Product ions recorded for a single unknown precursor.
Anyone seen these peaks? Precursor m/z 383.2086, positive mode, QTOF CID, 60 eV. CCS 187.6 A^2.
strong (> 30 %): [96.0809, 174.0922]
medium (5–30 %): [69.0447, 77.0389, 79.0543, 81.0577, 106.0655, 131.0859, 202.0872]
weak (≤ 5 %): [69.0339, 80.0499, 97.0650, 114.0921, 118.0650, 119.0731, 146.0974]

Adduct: [M+H]+
Neutral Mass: 382.2005
Precursor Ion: C21H27N4O3+
Fragments: 174.0922 C11H12NO+, 106.0655 C7H8N+, 96.0809 C6H10N+
Diagnostic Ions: 77.0389 = phenyl
Formula: C21H26N4O3
Rdbe: 11
Groups: amide, lactam, alcohol, benzene ring, imidazole
Smiles: O=C(Cc1ccc(N2CCCC2=O)cc1)NC1CC(Cn2ccnc2)CC1O
